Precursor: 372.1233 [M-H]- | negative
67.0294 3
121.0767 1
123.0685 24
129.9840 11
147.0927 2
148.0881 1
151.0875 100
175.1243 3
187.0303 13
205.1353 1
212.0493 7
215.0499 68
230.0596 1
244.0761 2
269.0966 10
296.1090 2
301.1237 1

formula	C15H23N3O6S
rdbe	6
groups	carboxylic acid; methoxy; sulfonamide; pyrrolidine; pyrazole
smiles	C1COCCC1n1cc(S(=O)(=O)N2CCCC2(COC)C(=O)O)cn1
instrument	Bruker timsTOF Pro 2
collision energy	40 eV
ccs	181.9
